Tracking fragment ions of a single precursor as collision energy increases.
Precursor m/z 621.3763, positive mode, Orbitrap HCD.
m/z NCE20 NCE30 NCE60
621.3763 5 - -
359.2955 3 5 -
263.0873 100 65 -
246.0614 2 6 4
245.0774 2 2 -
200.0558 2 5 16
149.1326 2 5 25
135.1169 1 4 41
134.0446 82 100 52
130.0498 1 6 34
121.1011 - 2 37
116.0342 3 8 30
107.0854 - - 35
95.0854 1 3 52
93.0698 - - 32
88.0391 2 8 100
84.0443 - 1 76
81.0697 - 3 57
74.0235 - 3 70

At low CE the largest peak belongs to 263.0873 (C9H15N2O7+); by high CE, 88.0391 (C3H6NO2+) is largest.
Precursor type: [M+H]+. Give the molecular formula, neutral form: C33H52N2O9. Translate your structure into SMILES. CC(CCC(=O)O)C1CCC2C3CCC4CC(OC(=O)C(CC(=O)O)NC(=O)CCC(N)C(=O)O)CCC4(C)C3CCC12C. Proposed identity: GSTO-IN-2.
